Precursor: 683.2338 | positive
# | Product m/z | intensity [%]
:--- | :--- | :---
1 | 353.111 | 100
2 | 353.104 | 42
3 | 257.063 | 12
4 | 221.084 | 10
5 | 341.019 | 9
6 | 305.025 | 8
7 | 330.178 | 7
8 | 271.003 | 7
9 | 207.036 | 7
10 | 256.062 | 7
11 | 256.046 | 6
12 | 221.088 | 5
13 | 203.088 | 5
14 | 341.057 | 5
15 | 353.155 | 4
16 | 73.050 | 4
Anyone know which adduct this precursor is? [2M+Na]+
exact_mass_neutral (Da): 330.1216
What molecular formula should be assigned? C17H18N2O5
Unsaturation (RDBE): 10
Substructure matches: carboxylic acid; amide; imide; benzene ring; pyrrolidine
Structure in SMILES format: O=C1CC(Cc2ccc(C(=O)N3CCCC3C(=O)O)cc2)C(=O)N1
Name: 1-{4-[(2,5-dioxopyrrolidin-3-yl)methyl]benzoyl}pyrrolidine-2-carboxylic acid
Instrument: Bruker timsTOF Pro 2
Which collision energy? 60 eV
Collision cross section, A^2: 237.4
